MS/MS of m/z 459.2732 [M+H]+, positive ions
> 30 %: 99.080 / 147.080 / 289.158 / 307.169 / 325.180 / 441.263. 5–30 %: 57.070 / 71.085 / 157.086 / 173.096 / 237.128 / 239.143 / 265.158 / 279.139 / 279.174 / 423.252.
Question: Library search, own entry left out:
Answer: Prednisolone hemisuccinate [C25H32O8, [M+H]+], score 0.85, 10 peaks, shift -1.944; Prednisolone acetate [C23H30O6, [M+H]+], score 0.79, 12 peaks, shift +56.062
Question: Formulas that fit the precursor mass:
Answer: C27H38O6 (-2.0 ppm), C18H40FN4O6P (-2.2 ppm), C25H38ClF3N2 (-3.6 ppm); 55 CHNOPSFCl formulas within 5 ppm
Question: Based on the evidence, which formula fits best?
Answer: C27H38O6
Question: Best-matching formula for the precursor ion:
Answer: C27H39O6+
Question: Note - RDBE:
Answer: 9
Question: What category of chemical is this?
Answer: Steroids and steroid derivatives / Pregnane steroids
Question: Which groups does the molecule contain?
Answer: ester; ketone; alcohol; steroid-type tetracycle
Question: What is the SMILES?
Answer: CC(C)(C)CC(=O)OCC(=O)C1(O)CCC2C3CCC4=CC(=O)C=CC4(C)C3C(O)CC21C
Question: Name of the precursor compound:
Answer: prednisolone tebutate
Question: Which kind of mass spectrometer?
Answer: Orbitrap ID-X
Question: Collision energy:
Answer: 15% (normalized)
